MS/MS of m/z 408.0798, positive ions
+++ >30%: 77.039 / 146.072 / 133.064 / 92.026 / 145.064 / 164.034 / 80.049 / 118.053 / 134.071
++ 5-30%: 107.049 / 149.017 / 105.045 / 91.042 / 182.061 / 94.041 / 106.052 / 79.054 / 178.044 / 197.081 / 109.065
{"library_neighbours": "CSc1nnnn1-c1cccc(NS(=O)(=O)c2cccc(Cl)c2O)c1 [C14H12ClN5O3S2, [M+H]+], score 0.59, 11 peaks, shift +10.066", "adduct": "[M+H]+", "formula": "C16H17N5O4S2", "fragments": "107.049 C7H7O+, 91.042 C6H5N+, 77.039 C6H5+", "diagnostic_ions": "77.039 = phenyl", "smiles": "COc1ccc(OC)c(S(=O)(=O)Nc2cccc(-n3nnnc3SC)c2)c1", "instrument": "Bruker timsTOF Pro 2", "collision_energy": "60 eV", "ccs": "191.7"}
